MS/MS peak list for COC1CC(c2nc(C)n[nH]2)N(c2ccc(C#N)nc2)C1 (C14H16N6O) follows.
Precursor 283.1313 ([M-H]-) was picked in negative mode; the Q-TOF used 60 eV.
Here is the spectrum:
- WEAK (up to 5%): 142.042 [C8H4N3-]
- MEDIUM (5 to 30%): 103.030 [C6H3N2-] 108.057 [C5H6N3-] 116.025 [C6H2N3-] 120.057 [C6H6N3-] 122.072 [C6H8N3-]
- STRONG (over 30%): 91.030 [C5H3N2-] 118.041 [C6H4N3-]
Collision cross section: 169.1
